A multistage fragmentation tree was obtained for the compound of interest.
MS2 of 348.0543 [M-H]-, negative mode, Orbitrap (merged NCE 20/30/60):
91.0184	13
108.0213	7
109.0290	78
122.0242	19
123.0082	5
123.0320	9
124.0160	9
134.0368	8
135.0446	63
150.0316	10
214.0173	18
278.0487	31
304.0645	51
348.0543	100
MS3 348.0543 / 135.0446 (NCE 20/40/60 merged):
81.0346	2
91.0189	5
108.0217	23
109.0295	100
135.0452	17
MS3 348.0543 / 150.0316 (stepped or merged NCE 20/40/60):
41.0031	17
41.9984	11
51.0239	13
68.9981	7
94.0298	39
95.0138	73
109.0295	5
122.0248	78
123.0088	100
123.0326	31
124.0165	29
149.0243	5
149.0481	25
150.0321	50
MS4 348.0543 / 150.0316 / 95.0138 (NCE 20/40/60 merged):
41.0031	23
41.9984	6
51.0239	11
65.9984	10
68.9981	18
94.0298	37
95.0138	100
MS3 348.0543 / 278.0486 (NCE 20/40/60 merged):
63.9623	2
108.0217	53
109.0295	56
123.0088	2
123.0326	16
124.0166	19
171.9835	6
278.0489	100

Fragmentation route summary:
C16H14NO6S-, minus C8H7NO4S gives C8H7O2-
C16H14NO6S-, minus C3H2O2 gives C13H12NO4S-
FORMULA: C16H15NO6S
SMILES: C(=O)(O)c1ccc(CNS(=O)(=O)c2ccc3c(c2)OCCO3)cc1
